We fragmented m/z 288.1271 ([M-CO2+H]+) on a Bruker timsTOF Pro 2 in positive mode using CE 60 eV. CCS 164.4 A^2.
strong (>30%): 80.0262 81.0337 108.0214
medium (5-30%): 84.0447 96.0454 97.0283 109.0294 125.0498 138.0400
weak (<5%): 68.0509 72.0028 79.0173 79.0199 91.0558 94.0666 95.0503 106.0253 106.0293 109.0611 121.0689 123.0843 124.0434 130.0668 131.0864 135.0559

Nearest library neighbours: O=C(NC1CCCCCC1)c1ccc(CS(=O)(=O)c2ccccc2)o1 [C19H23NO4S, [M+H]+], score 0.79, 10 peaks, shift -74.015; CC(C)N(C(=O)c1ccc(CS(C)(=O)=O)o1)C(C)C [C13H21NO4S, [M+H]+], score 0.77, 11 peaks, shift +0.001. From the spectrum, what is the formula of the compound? C15H17N5O2S. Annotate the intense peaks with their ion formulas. 138.0400 C7H8NS+, 81.0337 C3H3N3+, 68.0509 C4H6N+. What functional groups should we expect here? nitrile; sulfonamide; benzene ring; piperidine. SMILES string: N#Cc1ccc(S(=O)(=O)N2CCCC(Cn3cncn3)C2)cc1.
